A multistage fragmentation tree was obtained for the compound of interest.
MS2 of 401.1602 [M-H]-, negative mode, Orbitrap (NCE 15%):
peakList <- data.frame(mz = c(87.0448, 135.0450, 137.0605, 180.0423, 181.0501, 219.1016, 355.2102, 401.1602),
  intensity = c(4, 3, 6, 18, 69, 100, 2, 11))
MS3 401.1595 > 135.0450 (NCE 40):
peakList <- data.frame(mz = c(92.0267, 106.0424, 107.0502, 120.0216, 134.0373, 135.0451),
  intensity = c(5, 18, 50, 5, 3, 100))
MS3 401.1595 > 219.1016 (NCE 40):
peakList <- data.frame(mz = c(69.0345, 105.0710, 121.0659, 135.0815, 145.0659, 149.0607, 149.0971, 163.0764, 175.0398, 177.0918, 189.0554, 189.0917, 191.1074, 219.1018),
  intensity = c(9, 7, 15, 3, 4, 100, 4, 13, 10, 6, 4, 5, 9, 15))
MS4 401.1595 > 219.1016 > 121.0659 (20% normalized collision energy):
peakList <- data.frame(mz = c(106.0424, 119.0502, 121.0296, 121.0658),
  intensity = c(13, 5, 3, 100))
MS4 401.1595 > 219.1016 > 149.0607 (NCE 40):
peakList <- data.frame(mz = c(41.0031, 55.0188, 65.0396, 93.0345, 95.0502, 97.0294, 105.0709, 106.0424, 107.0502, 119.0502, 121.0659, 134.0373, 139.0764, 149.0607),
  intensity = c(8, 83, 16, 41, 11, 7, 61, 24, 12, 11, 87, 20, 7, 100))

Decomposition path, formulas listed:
C22H25O7- -(C14H18O5)-> C8H7O2-
C22H25O7- -(C9H10O4)-> C13H15O3- -(C5H6O2)-> C8H9O-
C22H25O7- -(C9H10O4)-> C13H15O3- -(C4H6O)-> C9H9O2-
Molecular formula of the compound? C22H26O7
Structure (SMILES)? CCCC1=CC2=C(CO1)C(=O)C(C)(OC(=O)c1c(C)cc(OC)cc1O)C(O)C2
